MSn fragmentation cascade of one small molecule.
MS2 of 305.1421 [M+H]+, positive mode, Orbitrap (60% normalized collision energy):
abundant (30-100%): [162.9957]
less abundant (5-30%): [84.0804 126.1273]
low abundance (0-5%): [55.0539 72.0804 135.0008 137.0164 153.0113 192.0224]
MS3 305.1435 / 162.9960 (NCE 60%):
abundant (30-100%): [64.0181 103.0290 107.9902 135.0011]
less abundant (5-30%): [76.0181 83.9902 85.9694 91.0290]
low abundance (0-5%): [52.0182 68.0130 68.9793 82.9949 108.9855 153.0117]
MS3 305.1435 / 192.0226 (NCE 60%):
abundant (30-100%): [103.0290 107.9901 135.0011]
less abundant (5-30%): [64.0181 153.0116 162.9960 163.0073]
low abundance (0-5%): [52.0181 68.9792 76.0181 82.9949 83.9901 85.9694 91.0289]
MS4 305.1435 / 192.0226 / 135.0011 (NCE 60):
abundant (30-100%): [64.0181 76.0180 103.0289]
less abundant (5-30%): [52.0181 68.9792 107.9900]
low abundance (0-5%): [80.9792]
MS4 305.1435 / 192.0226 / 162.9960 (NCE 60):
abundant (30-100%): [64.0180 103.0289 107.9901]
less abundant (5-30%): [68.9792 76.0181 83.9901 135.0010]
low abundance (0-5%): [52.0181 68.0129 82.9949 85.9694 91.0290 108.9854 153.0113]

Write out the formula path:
C15H21N4OS+, minus C8H18N2 gives C7H3N2OS+
C15H21N4OS+, minus C7H15N gives C8H6N3OS+, minus C2H3NO gives C6H3N2S+
C15H21N4OS+, minus C7H15N gives C8H6N3OS+, minus CH3N gives C7H3N2OS+
{"formula": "C15H20N4OS", "smiles": "O=C(NCCCCN1CCCC1)c1ccc2nsnc2c1"}
